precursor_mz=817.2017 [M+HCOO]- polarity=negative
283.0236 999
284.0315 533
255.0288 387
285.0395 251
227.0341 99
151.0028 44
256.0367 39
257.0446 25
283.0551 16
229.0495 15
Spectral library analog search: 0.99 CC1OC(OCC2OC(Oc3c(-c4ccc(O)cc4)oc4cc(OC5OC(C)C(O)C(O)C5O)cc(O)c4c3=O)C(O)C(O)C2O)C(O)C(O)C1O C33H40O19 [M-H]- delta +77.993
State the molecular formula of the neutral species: C33H40O21
Interpreted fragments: 285.0395 C15H9O6-, 284.0315 C15H8O6-, 283.0236 C15H7O6-, 255.0288 C14H7O5-, 151.0028 C7H3O4-
Compound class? Phenylpropanoids and polyketides > Flavonoids
Identify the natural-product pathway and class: Shikimates and Phenylpropanoids / Flavonoids / Flavonols
SMILES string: O=c1c(OC2OC(CO)C(O)C(O)C2OC2OC(CO)C(O)C(O)C2O)c(-c2ccc(O)cc2)oc2cc(OC3OC(CO)C(O)C(O)C3O)cc(O)c12
So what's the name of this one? Kaempferol 3-sophoroside-7-glucoside
Instrument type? Orbitrap ID-X
Energy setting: NCE 60%
